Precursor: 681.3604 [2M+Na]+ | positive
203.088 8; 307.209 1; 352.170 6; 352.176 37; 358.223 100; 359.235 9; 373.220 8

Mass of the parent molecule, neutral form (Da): 329.1852
Assigned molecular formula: C17H23N5O2
Instrument: Bruker timsTOF Pro 2
Which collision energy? 40 eV
CCS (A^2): 256.1
